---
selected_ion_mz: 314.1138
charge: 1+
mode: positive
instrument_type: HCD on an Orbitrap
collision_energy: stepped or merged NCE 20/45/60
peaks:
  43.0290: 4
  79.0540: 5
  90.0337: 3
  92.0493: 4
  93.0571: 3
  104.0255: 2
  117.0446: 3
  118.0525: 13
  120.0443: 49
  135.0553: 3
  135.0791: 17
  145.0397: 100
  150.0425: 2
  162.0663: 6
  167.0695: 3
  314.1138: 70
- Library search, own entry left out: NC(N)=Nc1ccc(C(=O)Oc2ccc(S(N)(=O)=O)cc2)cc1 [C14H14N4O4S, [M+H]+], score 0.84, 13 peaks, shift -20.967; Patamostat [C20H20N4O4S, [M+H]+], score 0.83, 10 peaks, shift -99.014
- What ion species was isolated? [M+H]+
- Candidate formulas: C8H17ClFN7O3 (-0.1 ppm), C16H15N3O4 (+0.9 ppm), C8H16F5N3O4 (+1.4 ppm), C9H12F5N7 (-2.9 ppm), C17H11N7 (-3.4 ppm); 21 CHNOPSFCl formulas within 5 ppm
- What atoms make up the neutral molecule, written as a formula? C16H15N3O4
- Formula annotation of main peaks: 145.0397 C8H5N2O+, 135.0791 C7H9N3+, 118.0525 C7H6N2+
- What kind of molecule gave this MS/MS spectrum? Phenylpropanoids and polyketides / Depsides and depsidones
- Resolved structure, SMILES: NC(N)=Nc1ccc(C(=O)Oc2ccc(CC(=O)O)cc2)cc1
